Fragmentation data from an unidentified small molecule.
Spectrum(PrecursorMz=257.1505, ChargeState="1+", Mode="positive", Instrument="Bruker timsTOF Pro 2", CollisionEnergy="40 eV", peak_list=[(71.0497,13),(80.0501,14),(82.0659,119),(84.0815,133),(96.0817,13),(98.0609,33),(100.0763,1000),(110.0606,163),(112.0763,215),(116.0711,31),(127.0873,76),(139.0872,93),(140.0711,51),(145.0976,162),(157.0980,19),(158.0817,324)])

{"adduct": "[M+H]+", "neutral_mass": "256.1423", "precursor_ion": "C12H21N2O4+", "fragments": "158.0817 C7H12NO3+; 112.0763 C6H10NO+; 100.0763 C5H10NO+", "diagnostic_ions": "84.0815 = tetrahydropyridinium (piperidine type)", "formula": "C12H20N2O4", "rdbe": "4", "groups": "amide; alcohol; piperidine", "name": "1-[2-(cyclopropylmethoxy)acetyl]-3-hydroxypiperidine-3-carboxamide", "smiles": "NC(=O)C1(O)CCCN(C(=O)COCC2CC2)C1"}
